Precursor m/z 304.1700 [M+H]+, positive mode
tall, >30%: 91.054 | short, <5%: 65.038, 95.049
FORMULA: C21H21NO
DIAGNOSTIC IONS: 91.054 = benzyl/tropylium
SMILES: CC1(C)CCC(=O)c2c1n(Cc1ccccc1)c1ccccc21
INSTRUMENT: Orbitrap ID-X
COLLISION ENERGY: 60% (normalized)
